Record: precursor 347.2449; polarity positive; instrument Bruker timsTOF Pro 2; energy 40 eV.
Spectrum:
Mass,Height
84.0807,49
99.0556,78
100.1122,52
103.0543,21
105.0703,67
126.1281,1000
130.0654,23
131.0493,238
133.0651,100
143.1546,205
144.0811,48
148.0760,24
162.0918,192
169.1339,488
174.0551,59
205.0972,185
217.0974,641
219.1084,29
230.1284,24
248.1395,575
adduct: [M+H]+
neutral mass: 346.2369
precursor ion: C19H31N4O2+
fragments: 248.1395 C13H18N3O2+; 217.0974 C12H13N2O2+; 126.1281 C8H16N+
formula: C19H30N4O2
rdbe: 7
groups: amide, tertiary amine, urea, benzene ring, piperidine
smiles: CNC(=O)c1cccc(CCNC(=O)NCCN2CCC(C)CC2)c1
